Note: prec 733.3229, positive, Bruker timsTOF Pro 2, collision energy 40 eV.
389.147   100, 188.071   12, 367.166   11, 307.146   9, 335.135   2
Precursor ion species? [2M+H]+
What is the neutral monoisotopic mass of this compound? 366.1580
Top-ranked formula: C21H22N2O4
Major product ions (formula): 367.166 C21H23N2O4+; 307.146 C19H19N2O2+; 188.071 C11H10NO2+
Tentative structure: COC(=O)C(Cc1ccccc1)NC(=O)c1cccc(N2CCCC2=O)c1
